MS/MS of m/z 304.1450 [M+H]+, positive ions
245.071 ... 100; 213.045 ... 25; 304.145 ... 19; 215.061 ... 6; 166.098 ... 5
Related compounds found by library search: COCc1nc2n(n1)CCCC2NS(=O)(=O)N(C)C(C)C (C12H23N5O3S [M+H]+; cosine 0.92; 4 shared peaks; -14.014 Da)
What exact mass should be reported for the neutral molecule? 303.1365
Formula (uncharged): C11H21N5O3S
Q: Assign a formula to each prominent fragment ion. 245.071 C8H13N4O3S+, 215.061 C7H11N4O2S+, 213.045 C7H9N4O2S+, 166.098 C8H12N3O+
Structural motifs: methoxy, sulfonamide
Can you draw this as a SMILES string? CCN(C)S(=O)(=O)NC1CCCn2nc(COC)nc21
What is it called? ethyl({[2-(methoxymethyl)-5H,6H,7H,8H-[1,2,4]triazolo[1,5-a]pyridin-8-yl]sulfamoyl})methylamine
Which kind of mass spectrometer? Bruker timsTOF Pro 2
Collision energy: 20 eV
CCS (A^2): 165.5
